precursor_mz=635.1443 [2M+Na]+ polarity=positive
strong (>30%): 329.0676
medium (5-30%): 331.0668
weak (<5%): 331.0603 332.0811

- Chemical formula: C15H15ClN2O3
- Precursor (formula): C30H30Cl2N4NaO6+
- Which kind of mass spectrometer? Bruker timsTOF Pro 2
- Energy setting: 40 eV
- Collision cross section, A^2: 224.2
